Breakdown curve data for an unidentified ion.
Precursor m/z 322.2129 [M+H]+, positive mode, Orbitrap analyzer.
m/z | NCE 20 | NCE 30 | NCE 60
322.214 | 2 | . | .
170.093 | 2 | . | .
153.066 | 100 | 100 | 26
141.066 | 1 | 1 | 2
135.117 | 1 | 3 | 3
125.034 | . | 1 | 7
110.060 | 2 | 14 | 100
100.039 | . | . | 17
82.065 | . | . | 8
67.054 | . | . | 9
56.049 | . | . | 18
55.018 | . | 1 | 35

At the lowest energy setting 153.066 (C7H9N2O2+) is the base peak; at the highest, 110.060 (C6H8NO+) is.
fragments	153.066 C7H9N2O2+; 110.060 C6H8NO+; 56.049 C3H6N+; 55.018 C3H3O+
formula	C17H27N3O3
smiles	CCn1cc(CNC(=O)CCCC2CCCCC2)c(=O)[nH]c1=O
